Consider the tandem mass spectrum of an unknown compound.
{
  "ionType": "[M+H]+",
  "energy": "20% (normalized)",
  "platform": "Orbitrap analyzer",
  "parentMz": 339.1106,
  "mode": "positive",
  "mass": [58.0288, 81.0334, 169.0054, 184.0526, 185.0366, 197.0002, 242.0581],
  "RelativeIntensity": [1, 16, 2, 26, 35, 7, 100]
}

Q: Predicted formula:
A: C16H19ClN2O4
Q: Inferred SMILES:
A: CCOc1cc(CNCc2ccco2)cc(Cl)c1OCC(N)=O
